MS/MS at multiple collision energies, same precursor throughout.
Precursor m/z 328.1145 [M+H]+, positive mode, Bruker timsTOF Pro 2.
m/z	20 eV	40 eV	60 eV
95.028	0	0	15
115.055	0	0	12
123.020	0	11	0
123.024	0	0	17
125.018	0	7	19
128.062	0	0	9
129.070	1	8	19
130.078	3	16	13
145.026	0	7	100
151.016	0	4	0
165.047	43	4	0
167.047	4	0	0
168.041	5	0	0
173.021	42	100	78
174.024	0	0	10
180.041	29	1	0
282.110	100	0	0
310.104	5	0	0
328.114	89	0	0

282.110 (C15H15F3NO+) is most intense at low collision energy but is overtaken by 145.026 (C7H4F3+) at high collision energy.
FRAGMENTS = 282.110 C15H15F3NO+; 173.021 C8H4F3O+; 145.026 C7H4F3+; 123.024 C7H4FO+; 95.028 C6H4F+
FORMULA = C16H16F3NO3
SMILES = O=C(c1ccc(C(F)F)cc1F)N1CCC2(C(=O)O)CCCC12
